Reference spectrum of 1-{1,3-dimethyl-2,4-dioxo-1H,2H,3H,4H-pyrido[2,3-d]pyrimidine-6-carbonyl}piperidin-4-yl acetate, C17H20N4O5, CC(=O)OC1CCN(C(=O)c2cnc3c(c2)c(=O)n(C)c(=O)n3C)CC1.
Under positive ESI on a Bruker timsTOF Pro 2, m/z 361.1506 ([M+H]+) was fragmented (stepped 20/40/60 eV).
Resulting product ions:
**S >30%** 218.0565 [C10H8N3O3+]
**M 5-30%** 301.1297 [C15H17N4O3+] / 190.0617 [C9H8N3O2+] / 161.0353 [C8H5N2O2+] / 133.0404
**W <5%** 361.1505 [C17H21N4O5+] / 162.0669 [C8H8N3O+] / 105.0451 / 93.0449 / 78.0339 [C5H4N+]
